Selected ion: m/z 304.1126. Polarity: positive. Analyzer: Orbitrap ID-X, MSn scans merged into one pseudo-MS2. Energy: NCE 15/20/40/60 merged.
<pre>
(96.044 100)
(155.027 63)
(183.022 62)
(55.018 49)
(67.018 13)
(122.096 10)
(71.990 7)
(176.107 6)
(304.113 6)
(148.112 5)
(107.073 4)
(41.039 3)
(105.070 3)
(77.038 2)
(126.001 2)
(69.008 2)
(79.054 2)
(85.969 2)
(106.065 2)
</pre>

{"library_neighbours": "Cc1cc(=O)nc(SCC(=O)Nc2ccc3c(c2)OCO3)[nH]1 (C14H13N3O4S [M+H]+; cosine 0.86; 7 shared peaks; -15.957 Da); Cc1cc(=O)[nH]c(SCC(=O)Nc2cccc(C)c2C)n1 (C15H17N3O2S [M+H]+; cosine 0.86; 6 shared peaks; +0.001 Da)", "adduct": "[M+H]+", "neutral_mass": "303.1041", "formula": "C15H17N3O2S", "precursor_ion": "C15H18N3O2S+", "smiles": "O=C(NC1CCC(Oc2cnccn2)CC1)c1cccs1"}
